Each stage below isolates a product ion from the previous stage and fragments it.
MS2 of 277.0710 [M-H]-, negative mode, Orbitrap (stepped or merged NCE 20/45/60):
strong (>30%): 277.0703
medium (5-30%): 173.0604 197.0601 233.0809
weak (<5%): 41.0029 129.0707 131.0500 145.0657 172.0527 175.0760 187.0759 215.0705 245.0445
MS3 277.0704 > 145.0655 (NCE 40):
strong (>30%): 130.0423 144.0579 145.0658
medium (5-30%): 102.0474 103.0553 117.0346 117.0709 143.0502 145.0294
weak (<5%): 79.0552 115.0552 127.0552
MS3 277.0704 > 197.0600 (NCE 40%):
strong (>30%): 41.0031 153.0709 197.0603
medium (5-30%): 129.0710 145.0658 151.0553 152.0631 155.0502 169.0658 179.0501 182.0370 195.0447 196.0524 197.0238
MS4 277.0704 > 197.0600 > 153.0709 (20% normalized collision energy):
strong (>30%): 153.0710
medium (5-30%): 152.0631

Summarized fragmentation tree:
C14H13O6- -(C4H4O5)-> C10H9O-
C14H13O6- -(CH4O4)-> C13H9O2- -(CO2)-> C12H9-
Q: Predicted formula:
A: C14H14O6
Q: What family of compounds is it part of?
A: Benzoic acids and derivatives
Q: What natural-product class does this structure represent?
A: Shikimates and Phenylpropanoids; Coumarins
Q: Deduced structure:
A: CC12CC(O)C(O)C=C1c1cc(O)cc(O)c1C(=O)O2
Q: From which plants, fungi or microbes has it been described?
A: Alternaria alternata
